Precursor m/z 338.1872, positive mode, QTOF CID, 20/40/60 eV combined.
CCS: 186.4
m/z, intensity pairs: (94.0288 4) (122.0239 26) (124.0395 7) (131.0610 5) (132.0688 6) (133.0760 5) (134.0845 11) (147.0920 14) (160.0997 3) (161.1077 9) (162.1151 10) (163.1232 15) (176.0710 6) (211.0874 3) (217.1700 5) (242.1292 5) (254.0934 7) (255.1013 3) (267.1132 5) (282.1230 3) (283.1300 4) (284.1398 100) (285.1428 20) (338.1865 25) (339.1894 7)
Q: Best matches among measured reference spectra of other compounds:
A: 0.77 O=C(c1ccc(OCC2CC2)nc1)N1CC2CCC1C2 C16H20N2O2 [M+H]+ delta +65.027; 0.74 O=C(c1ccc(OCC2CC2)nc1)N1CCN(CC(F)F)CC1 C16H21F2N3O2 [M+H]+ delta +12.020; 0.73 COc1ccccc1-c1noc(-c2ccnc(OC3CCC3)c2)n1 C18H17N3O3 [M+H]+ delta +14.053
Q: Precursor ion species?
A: [M+H]+
Q: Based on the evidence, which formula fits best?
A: C20H23N3O2
Q: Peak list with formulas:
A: 284.1398 C16H18N3O2+, 254.0934 C14H12N3O2+, 163.1232 C10H15N2+, 162.1151 C10H14N2+, 161.1077 C10H13N2+, 147.0920 C9H11N2+, 134.0845 C8H10N2+, 122.0239 C6H4NO2+
Q: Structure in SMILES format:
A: CCN1CCN(C(=O)c2ccc(OCC3CC3)nc2)c2ccccc21
